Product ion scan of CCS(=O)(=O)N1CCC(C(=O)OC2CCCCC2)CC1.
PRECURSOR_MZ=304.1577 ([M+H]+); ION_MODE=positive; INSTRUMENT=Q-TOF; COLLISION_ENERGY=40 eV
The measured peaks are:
ABUNDANT:
128.071 [C6H10NO2+], 82.065 [C5H8N+], 84.081 [C5H10N+], 112.076 [C6H10NO+]
LESS ABUNDANT:
130.087 [C6H12NO2+], 176.076 [C7H14NO2S+], 122.028 [C3H8NO2S+]
LOW ABUNDANCE:
70.065 [C4H8N+], 83.074 [C5H9N+], 83.085 [C6H11+], 94.064 [C6H8N+], 87.044 [C4H7O2+], 158.117, 148.045 [C5H10NO2S+]
